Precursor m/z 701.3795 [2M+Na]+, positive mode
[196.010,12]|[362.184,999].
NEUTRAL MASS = 339.1947
FORMULA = C20H25N3O2
FRAGMENTS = 362.184 C20H25N3NaO2+
INSTRUMENT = Bruker timsTOF Pro 2
COLLISION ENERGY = 40 eV
CCS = 260.1
